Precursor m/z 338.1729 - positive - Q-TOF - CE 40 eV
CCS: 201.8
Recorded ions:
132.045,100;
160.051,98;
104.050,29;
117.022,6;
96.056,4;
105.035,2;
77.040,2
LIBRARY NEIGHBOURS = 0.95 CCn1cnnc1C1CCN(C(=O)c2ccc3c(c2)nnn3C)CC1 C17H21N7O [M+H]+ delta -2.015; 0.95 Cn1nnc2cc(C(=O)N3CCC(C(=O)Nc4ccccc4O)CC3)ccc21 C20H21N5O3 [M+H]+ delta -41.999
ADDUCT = [M+H]+
NEUTRAL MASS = 337.1651
FORMULA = C17H19N7O
FRAGMENTS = 160.051 C8H6N3O+, 96.056 C4H6N3+
NAME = N-[1-(1-methyl-1H-1,2,3-benzotriazole-5-carbonyl)piperidin-4-yl]pyridazin-3-amine
SMILES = c1c(C(=O)N2CCC(Nc3cccnn3)CC2)ccc2c1nnn2C
